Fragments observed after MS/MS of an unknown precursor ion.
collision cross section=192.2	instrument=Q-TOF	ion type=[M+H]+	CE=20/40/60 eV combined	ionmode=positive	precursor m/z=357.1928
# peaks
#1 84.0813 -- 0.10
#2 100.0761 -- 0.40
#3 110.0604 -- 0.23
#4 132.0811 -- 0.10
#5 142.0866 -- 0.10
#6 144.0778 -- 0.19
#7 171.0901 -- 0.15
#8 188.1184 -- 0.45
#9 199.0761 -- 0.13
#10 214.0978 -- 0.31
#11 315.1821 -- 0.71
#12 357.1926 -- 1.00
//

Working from [M+H]+: M = 357.1928 - 1.0073 = 356.1855 Da.
Considering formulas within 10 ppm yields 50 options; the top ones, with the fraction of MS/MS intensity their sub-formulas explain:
C16H25FN4O4 -1.3 ppm, 85%
C10H26FN8O3P +1.6 ppm, 86%
C19H24N4O3 +1.9 ppm, 100%
C13H25N8O2P +4.8 ppm, 95%
Chosen: C19H24N4O3. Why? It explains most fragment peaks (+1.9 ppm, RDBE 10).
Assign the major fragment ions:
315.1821 C17H23N4O2+, loss of ketene (C2H2O)
214.0978 C12H12N3O+, loss of C7H13NO2
188.1184 C11H14N3+, loss of C8H11NO3
142.0866 C7H12NO2+, loss of C12H13N3O
110.0604 C6H8NO+, loss of C13H17N3O2
100.0761 C5H10NO+, loss of C14H15N3O2
84.0813 C5H10N+, loss of C14H15N3O3; tetrahydropyridinium (piperidine type)
Our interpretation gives 1-acetyl-N-[1-(2,4-dimethylphenyl)-1H-pyrazol-4-yl]-3-hydroxypiperidine-3-carboxamide (C19H24N4O3): CC(=O)N1CCCC(O)(C(=O)Nc2cnn(-c3ccc(C)cc3C)c2)C1
